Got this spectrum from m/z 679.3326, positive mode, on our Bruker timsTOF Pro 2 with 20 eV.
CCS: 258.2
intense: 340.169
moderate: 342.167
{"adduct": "[2M+H]+", "formula": "C16H25N3O3S", "precursor_ion": "C32H51N6O6S2+"}
